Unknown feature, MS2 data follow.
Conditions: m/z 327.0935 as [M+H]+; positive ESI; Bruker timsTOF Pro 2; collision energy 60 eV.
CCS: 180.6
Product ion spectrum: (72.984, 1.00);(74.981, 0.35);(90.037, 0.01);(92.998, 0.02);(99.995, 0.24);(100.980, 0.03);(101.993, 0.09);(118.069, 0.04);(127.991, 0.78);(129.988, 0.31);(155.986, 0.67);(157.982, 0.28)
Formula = C15H19ClN2O2S
Smiles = O=C(c1cnc(OCC2CC2)c(Cl)c1)N1CCCSCC1
